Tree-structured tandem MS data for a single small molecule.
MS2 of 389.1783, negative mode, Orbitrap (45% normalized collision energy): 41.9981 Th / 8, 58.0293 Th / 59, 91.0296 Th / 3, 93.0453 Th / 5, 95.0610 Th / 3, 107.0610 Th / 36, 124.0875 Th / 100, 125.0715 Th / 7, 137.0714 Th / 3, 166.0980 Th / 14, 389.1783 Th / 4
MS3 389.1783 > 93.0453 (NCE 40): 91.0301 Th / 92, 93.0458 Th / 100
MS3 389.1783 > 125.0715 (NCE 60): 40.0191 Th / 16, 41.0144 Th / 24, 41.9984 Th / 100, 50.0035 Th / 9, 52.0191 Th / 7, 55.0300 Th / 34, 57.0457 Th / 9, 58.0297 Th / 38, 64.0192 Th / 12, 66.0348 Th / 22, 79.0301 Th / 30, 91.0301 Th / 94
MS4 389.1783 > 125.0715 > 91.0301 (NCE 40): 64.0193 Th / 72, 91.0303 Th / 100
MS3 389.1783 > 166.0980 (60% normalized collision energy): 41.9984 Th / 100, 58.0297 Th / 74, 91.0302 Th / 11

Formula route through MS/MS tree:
C23H22FN4O- -(C18H17FN2O)-> C5H5N2-
C23H22FN4O- -(C15H10FN)-> C8H12N3O-
1. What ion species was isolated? [M-H]-
2. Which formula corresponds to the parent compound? C23H23FN4O
3. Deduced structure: Cn1cc(CCNC(=O)CCc2c(-c3ccccc3)[nH]c3ccc(F)cc23)cn1
4. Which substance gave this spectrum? 3-(5-fluoro-2-phenyl-1H-indol-3-yl)-N-[2-(1-methyl-1H-pyrazol-4-yl)ethyl]propanamide
